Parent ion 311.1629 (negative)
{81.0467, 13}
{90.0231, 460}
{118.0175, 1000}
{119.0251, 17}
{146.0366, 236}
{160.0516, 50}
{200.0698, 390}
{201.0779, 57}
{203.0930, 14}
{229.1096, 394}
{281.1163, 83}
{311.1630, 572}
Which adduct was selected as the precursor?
[M-H]-
Monoisotopic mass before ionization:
312.1699
Chemical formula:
C16H20N6O
Looking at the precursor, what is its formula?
C16H19N6O-
Seeing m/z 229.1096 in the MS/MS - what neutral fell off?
C4H6N2
Structure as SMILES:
CCN1CCN(C(=O)c2c[nH]c(C#N)c2)CC1c1nccn1C
Instrument:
Bruker timsTOF Pro 2
CE:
40 eV
CCS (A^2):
175.7
